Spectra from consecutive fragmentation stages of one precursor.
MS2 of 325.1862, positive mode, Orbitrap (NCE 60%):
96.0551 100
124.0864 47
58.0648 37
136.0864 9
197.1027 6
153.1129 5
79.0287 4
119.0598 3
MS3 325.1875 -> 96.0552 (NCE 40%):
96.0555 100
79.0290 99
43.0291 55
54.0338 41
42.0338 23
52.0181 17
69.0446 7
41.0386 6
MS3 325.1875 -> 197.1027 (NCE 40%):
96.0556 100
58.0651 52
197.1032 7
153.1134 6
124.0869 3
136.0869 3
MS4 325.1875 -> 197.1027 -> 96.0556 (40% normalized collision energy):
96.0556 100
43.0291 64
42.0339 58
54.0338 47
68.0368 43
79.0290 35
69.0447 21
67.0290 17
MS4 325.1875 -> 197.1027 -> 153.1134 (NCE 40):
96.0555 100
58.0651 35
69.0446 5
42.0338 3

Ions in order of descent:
C15H25N4O4+ -(C11H19NO4)-> C4H6N3+
C15H25N4O4+ -(C7H12O2)-> C8H13N4O2+ -(C4H7NO2)-> C4H6N3+
C15H25N4O4+ -(C7H12O2)-> C8H13N4O2+ -(CO2)-> C7H13N4+
By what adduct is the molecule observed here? [M+H]+. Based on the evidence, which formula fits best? C15H24N4O4. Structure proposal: CCOC(=O)n1nc(N)c2c1C(C)(C)N(C(=O)OC(C)(C)C)C2.
